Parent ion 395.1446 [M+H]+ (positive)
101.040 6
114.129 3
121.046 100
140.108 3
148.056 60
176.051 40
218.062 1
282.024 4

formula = C19H23FN2O4S
precursor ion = C19H24FN2O4S+
fragments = 282.024 C12H9FNO4S+, 176.051 C10H7FNO+, 148.056 C9H7FN+, 140.108 C8H14NO+
smiles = CCC1CCCCN1C(=O)CS(=O)(=O)Cc1coc(-c2cccc(F)c2)n1
instrument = Bruker timsTOF Pro 2
collision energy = 40 eV
ccs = 189.5
